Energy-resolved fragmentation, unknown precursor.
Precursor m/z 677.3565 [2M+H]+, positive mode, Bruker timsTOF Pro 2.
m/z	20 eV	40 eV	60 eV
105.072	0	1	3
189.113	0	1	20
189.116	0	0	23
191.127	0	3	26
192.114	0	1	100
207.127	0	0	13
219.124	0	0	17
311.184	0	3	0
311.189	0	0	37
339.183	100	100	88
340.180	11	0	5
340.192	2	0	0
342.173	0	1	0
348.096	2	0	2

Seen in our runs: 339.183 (C19H23N4O2+) tops the low-energy scan, 192.114 (C10H14N3O+) tops the high-energy scan.
Label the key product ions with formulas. 339.183 C19H23N4O2+; 311.189 C18H23N4O+; 219.124 C11H15N4O+; 192.114 C10H14N3O+. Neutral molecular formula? C19H22N4O2. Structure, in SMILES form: C1CN(C(=O)c2cc(N(C)C)ccn2)C(c2ccccc2C)C(=O)N1.
